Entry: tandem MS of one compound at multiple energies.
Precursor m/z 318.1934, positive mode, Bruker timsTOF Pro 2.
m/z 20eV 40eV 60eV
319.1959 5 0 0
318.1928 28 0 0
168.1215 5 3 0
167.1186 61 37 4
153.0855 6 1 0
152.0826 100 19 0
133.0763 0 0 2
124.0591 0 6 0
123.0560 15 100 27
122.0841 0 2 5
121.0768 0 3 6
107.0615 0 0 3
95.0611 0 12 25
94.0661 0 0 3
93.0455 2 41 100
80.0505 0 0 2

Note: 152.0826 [C7H10N3O+] is the top peak at low CE, replaced by 93.0455 [C5H5N2+] once the energy is high.
Q: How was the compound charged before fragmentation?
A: [M+H]+
Q: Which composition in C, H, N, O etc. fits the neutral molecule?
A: C16H23N5O2
Q: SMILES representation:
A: COc1nccnc1CNCC1CCCOC1c1ccnn1C
